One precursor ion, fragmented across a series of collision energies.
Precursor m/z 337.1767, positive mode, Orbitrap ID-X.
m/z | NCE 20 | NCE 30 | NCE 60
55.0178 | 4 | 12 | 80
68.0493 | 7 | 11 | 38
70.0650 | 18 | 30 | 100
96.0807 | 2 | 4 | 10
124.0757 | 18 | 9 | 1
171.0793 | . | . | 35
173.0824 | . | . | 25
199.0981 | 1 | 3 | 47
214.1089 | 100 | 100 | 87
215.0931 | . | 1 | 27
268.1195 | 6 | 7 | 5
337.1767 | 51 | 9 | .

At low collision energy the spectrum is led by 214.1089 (C11H12N5+); at high energy, 70.0650 (C4H8N+) takes over.
The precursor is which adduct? [M+H]+. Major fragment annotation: 215.0931 C11H11N4O+; 214.1089 C11H12N5+; 199.0981 C11H11N4+; 96.0807 C6H10N+; 70.0650 C4H8N+; 68.0493 C4H6N+. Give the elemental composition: C18H20N6O. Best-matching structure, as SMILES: Cc1cc(C)n(-c2ccc(-c3noc(C4CC45CCNC5)n3)cn2)n1.
